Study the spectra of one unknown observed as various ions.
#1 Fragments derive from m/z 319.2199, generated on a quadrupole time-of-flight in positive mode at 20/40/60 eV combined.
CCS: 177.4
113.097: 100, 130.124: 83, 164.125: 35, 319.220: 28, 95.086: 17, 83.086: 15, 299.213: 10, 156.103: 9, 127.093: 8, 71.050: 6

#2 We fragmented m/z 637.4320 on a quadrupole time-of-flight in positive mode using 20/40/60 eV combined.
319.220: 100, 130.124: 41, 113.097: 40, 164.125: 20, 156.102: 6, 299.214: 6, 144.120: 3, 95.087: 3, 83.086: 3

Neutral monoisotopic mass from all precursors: 318.2126 from 319.2199 as [M+H]+; 318.2124 from 637.4320 as [2M+H]+.
formula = C16H28F2N2O2
fragments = from the [2M+H]+ precursor, 319.220 C16H29F2N2O2+; 164.125 C8H16F2N+; 156.102 C8H14NO2+; 130.124 C7H16NO+; 113.097 C7H13O+
smiles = CC1COCCC1CNC(=O)NC(C)C1CCC(F)(F)CC1
